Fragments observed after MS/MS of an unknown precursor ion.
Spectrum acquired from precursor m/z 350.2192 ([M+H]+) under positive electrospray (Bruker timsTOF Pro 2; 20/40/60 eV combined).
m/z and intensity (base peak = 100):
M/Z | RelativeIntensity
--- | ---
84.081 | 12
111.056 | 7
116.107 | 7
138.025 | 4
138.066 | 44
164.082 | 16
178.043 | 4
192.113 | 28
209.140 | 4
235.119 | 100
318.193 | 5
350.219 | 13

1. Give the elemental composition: C17H27N5O3
2. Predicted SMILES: COC1(CNC(=O)NC2CCN(c3nccn(C)c3=O)CC2)CCC1
